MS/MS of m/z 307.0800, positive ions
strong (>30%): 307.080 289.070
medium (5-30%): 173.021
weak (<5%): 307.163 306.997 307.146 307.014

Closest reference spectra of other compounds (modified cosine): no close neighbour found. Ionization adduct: [M+H]+. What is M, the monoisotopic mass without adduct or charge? 306.0728. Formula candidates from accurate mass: C14H9F3N4O (-0.4 ppm), C9H21ClFN2O2PS (-2.2 ppm), C15H14O7 (-4.0 ppm), C19H14O2S (+4.2 ppm), C11H10N6O5 (+4.8 ppm); 35 CHNOPSFCl formulas within 5 ppm. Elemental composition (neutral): C14H9F3N4O. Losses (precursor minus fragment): H2O (water) to 289.070. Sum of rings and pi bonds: 11. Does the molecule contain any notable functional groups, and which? amide; benzene ring; pyridine; trifluoromethyl. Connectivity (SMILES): O=C(Nc1cccn2cnnc12)c1cccc(C(F)(F)F)c1. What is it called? N-{[1,2,4]TRIAZOLO[4,3-A]PYRIDIN-8-YL}-3-(TRIFLUOROMETHYL)BENZAMIDE. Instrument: Orbitrap ID-X. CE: NCE 20%.
